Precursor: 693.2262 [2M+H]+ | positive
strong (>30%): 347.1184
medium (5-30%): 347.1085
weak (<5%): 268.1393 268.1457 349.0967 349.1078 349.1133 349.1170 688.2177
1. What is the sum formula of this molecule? C16H18N4O3S
2. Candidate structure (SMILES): c12cc(NC(=O)CCc3ccncc3)ccc1CCN2S(N)(=O)=O
3. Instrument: Bruker timsTOF Pro 2
4. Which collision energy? 20 eV
5. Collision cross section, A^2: 236.1
